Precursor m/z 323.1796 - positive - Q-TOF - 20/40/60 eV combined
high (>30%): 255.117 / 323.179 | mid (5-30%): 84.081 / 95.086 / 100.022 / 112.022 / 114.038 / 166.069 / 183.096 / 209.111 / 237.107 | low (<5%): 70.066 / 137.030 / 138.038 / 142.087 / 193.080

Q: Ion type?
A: [M+H]+
Q: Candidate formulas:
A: C10H26N8S2 (+0.4 ppm), C14H27FN2O3S (-1.0 ppm), C17H26N2O2S (+2.6 ppm), C16H31ClO2S (-3.1 ppm); 29 CHNOPSFCl formulas within 10 ppm
Q: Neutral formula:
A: C17H26N2O2S
Q: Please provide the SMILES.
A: C(=O)(C(C)OC1CCCC1)N1CCCCC1c1nc(C)cs1
